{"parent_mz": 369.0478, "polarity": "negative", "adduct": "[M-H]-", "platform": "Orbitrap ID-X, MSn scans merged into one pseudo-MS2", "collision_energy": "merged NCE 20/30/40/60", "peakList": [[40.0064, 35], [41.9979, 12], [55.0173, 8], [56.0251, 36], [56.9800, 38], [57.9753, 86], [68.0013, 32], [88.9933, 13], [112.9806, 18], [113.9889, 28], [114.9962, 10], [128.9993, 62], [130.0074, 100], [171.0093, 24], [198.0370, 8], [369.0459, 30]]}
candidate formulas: C17H14N4O2S2 (-2.0 ppm), C10H11FN10OS2 (+2.2 ppm), C9H19Cl2F2N4O3P (+2.9 ppm), C18H17Cl2FO3 (+3.2 ppm), C19H9F3N2O3 (-3.9 ppm); 89 CHNOPSFCl formulas within 5 ppm
formula: C17H14N4O2S2
fragments: 130.0074 C3H4N3OS-, 56.9800 C2HS-, 40.0064 CN2-
smiles: NC(=O)CSc1nnc(CN2c3ccccc3Sc3ccccc32)o1
